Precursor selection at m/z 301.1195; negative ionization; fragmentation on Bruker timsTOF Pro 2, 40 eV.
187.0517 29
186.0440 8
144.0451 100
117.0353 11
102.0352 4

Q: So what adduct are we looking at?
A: [M-H]-
Q: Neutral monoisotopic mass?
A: 302.1267
Q: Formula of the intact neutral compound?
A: C16H18N2O4
Q: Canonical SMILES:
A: CCC(C)(CC(=O)O)NC(=O)c1coc(-c2ccccc2)n1
Q: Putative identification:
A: 3-methyl-3-[(2-phenyl-1,3-oxazol-4-yl)formamido]pentanoic acid
